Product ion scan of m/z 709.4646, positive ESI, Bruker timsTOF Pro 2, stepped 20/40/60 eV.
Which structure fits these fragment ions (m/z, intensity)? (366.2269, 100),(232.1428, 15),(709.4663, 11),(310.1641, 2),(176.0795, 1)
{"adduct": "[2M+Na]+", "formula": "C19H29N5O", "name": "1-tert-butyl-N-(1-methyl-4,5,6,7-tetrahydro-1H-indazol-4-yl)-5-(propan-2-yl)-1H-pyrazole-3-carboxamide", "smiles": "n1(C)ncc2c1CCCC2NC(=O)c1cc(C(C)C)n(C(C)(C)C)n1"}
